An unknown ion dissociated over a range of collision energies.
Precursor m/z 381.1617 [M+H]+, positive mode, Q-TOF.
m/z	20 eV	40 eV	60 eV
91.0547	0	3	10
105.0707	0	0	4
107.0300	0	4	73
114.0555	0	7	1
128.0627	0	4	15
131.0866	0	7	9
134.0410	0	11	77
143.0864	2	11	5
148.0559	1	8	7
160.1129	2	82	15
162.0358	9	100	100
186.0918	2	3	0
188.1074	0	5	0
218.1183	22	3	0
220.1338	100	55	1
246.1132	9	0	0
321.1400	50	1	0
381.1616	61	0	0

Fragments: 321.1400 C20H18FN2O+, 162.0358 C9H5FNO+, 134.0410 C8H5FN+
Formula: C22H21FN2O3
Smiles: O=C(c1cc2c(F)cccc2[nH]1)N1CCC(C(=O)OC)(c2ccccc2)CC1
